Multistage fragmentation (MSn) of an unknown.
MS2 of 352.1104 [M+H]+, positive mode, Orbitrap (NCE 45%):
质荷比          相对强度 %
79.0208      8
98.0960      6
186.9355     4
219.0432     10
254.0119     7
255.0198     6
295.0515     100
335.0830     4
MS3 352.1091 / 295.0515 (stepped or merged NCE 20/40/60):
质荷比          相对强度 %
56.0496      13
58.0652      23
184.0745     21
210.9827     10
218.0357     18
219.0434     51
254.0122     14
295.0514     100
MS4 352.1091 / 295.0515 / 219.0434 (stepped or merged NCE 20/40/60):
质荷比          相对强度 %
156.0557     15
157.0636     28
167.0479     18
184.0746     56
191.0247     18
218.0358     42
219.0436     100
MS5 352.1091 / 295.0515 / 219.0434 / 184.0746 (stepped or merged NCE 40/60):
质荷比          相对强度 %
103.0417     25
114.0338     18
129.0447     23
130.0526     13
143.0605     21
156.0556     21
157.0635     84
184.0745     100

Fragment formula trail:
C16H20Cl2N5+, minus C3H7N gives C13H13Cl2N4+, minus C3H5Cl gives C10H8ClN4+, minus Cl gives C10H8N4+
- MolecularFormula: C16H19Cl2N5
- Identify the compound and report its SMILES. CC1CN(c2ncc(-c3cccc(Cl)c3Cl)c(N)n2)CC(C)N1
